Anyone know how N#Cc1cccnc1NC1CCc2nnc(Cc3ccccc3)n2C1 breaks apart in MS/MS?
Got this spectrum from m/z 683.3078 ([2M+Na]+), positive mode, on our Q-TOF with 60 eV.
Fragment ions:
186.0754(5)
190.1078(5)
201.0959(8)
212.1199(13) C13H14N3+
214.1207(6) C12H14N4+
353.1487(100) C19H18N6Na+
Ion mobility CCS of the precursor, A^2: 253.6
